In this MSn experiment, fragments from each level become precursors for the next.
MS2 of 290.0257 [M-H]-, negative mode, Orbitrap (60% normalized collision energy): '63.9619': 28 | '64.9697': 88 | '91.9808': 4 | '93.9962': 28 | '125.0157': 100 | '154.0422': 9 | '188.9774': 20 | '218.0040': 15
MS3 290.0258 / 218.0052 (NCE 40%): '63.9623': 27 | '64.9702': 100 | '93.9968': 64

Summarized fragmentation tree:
C11H13ClNO4S-, minus C3H4O2 gives C8H9ClNO2S-
Formula	C11H14ClNO4S
Smiles	c1(Cl)ccc(C)c(S(=O)(=O)N(C)C(C)C(=O)O)c1
